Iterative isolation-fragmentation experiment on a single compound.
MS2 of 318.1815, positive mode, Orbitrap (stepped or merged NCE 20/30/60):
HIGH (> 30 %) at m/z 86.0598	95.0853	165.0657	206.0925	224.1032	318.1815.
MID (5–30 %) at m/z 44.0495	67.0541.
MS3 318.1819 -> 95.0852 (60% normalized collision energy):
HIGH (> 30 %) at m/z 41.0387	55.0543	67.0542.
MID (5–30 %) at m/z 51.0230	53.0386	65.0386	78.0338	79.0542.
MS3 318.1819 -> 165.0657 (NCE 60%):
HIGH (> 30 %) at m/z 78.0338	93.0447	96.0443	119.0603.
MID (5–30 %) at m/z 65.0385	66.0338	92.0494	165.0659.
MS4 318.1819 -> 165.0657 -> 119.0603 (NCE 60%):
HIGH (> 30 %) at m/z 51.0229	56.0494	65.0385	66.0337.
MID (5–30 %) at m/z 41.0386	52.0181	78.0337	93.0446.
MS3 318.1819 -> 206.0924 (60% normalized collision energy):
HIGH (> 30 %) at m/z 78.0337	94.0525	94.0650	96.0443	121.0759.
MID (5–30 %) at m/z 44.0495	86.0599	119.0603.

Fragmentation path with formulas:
C17H24N3O3+ -(C10H13N3O3)-> C7H11+
C17H24N3O3+ -(C9H15NO)-> C8H9N2O2+ -(CH2O2)-> C7H7N2+
C17H24N3O3+ -(C7H12O)-> C10H12N3O2+
ADDUCT	[M+H]+
FORMULA	C17H23N3O3
SMILES	c1(C(=O)O)cccc(N2CCN(C(C)=O)C3(CCCCC3)C2)n1
